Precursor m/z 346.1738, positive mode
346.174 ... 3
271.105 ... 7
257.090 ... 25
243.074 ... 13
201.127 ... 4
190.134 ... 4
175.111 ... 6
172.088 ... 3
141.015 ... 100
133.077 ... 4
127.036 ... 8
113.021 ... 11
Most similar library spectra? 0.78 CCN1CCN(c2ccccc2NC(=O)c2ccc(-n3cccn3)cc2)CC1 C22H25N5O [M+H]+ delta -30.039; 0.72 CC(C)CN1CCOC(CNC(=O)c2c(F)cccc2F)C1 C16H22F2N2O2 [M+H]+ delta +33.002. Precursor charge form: [M+H]+. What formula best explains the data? C19H21F2N3O. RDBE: 10. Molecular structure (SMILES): CCN1CCN(c2ccccc2NC(=O)c2ccc(F)c(F)c2)CC1. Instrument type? Bruker timsTOF Pro 2. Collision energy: 40 eV. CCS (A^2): 180.9.
